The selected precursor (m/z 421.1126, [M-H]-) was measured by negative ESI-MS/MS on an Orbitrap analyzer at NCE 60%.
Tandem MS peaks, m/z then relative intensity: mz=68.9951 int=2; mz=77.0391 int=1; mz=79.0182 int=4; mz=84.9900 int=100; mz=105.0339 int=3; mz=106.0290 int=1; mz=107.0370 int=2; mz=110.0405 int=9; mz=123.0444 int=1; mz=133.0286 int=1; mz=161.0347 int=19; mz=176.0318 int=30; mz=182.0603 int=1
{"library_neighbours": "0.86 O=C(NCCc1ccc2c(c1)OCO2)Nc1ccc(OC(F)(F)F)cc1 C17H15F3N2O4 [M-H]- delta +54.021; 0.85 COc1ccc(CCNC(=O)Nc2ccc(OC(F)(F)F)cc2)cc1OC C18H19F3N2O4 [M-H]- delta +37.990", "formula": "C19H17F3N4O4", "precursor_ion": "C19H16F3N4O4-", "fragments": "105.0339 C7H5O-, 84.9900 CF3O-", "smiles": "c1(-c2ccco2)ccc(=O)n(CCCNC(=O)Nc2ccc(OC(F)(F)F)cc2)n1"}
